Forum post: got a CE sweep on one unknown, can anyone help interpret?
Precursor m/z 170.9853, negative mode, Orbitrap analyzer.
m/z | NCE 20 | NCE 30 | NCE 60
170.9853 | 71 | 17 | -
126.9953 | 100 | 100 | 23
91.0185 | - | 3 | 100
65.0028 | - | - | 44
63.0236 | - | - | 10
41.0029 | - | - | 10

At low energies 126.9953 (C6H4ClO-) dominates the spectrum; 91.0185 (C6H3O-) does so at high energies.
ADDUCT: [M-H]-
FORMULA: C7H5ClO3
SMILES: O=C(O)c1ccc(Cl)cc1O
NAME: 4-Chlorosalicylic acid
